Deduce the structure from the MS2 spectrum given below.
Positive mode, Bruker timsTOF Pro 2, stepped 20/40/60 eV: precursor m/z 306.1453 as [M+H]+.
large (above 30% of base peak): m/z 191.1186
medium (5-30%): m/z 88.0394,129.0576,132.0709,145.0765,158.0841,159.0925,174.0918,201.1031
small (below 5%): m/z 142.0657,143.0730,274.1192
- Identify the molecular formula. C15H19N3O4
- Candidate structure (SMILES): c1cc2c(ccn2CCOC)cc1NC(=O)CNC(=O)OC
